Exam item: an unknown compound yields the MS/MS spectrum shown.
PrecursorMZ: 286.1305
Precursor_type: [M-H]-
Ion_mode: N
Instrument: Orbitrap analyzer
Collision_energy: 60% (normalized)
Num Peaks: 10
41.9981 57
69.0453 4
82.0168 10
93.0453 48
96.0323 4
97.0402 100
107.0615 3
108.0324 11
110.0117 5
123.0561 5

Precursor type [M-H]-; M(neutral) = 286.1305 + 1.0073 = 287.1378 Da.
5 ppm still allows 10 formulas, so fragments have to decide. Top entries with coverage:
C14H25NOS2 +0.1 ppm, 23%
C14H17N5O2 -1.6 ppm, 100%
C9H17F4N5O +3.0 ppm, 75%
C13H21NO6 +3.1 ppm, 23%
C14H17N5O2 explains the most fragment signal, so it is taken as the formula (-1.6 ppm, 9 rings plus double bonds).
Fragment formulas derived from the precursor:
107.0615 C6H7N2-, loss of C8H9N3O2
97.0402 C4H5N2O-, loss of C10H11N3O
93.0453 C5H5N2-, loss of C9H11N3O2
69.0453 C3H5N2-, loss of C11H11N3O2
41.9981 CNO-, loss of C13H16N4O; cyanate
Annotation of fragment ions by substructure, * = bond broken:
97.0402 *c1c[nH]c(=O)n1C
93.0453 *N(*)c1ccncc1
Match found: C14H17N5O2 / Cn1c(C(=O)N2CCN(c3ccncc3)CC2)c[nH]c1=O
